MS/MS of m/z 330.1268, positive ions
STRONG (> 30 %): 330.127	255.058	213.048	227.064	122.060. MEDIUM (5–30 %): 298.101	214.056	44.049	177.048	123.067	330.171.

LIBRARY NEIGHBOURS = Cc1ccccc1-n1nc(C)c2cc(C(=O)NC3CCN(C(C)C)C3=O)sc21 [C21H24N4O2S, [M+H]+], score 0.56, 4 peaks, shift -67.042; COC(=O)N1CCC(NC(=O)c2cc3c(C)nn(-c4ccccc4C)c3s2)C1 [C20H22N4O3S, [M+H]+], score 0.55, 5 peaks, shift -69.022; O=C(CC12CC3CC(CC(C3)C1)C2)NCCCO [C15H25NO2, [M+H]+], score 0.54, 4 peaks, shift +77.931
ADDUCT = [M+H]+
CANDIDATE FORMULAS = C17H19N3O2S (-0.8 ppm), C17H16F5N (-2.3 ppm), C10H16FN9OS (+3.9 ppm); 25 CHNOPSFCl formulas within 5 ppm
FORMULA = C17H19N3O2S
FRAGMENTS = 298.101 C16H16N3OS+; 255.058 C14H11N2OS+; 227.064 C13H11N2S+; 214.056 C12H10N2S+; 213.048 C12H9N2S+
RDBE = 10
GROUPS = amide, methoxy, benzene ring, imidazole, thiazole
SMILES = C(Cc1csc2nc(-c3ccccc3)cn12)C(=O)NCCOC
INSTRUMENT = Orbitrap ID-X
COLLISION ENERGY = NCE 45
